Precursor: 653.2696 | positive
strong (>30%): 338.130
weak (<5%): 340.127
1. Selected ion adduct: [2M+Na]+
2. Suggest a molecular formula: C17H21N3OS
3. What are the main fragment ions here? 338.130 C17H21N3NaOS+
4. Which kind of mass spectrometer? Bruker timsTOF Pro 2
5. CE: 20/40/60 eV combined
